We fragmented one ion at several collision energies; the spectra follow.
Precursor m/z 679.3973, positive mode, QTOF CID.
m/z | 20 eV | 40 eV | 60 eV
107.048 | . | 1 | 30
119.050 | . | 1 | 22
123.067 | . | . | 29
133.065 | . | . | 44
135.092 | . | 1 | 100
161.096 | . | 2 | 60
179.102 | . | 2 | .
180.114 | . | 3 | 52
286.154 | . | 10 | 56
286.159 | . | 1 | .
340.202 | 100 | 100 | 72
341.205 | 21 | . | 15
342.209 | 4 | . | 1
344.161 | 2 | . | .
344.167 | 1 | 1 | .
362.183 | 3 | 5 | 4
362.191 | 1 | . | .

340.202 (C20H26N3O2+) is most intense at low collision energy but is overtaken by 135.092 (C8H11N2+) at high collision energy.
ADDUCT	[2M+H]+
FRAGMENTS	340.202 C20H26N3O2+; 180.114 C9H14N3O+; 161.096 C11H13O+; 135.092 C8H11N2+; 133.065 C9H9O+; 119.050 C8H7O+; 107.048 C7H7O+
FORMULA	C20H25N3O2
SMILES	CC(c1ccncc1)N(C)C(=O)NCc1ccccc1OCC1CC1
NAME	3-{[2-(cyclopropylmethoxy)phenyl]methyl}-1-methyl-1-[1-(pyridin-4-yl)ethyl]urea
